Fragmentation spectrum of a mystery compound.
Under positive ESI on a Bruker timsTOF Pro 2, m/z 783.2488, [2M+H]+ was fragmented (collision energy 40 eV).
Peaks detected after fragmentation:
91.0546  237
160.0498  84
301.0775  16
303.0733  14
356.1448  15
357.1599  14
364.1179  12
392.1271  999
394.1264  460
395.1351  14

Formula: C21H18ClN5O
Smiles: c1cc(NCc2ccccc2)c(Cl)cc1NC(=O)c1ccc2c(c1)nnn2C
